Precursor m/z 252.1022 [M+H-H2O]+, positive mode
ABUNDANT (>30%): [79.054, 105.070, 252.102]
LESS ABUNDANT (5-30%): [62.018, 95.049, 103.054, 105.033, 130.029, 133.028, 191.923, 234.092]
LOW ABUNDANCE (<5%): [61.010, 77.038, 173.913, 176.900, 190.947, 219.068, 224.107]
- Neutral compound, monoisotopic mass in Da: 269.1052
- Assigned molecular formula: C16H15NO3
- Neutral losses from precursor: H2O (water) to 234.092
- How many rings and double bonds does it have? 10
- Structure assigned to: Ftaxilide
- Write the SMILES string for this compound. Cc1cccc(C)c1NC(=O)c1ccccc1C(=O)O
- MS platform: Orbitrap ID-X
- Collision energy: stepped or merged NCE 20/45/60
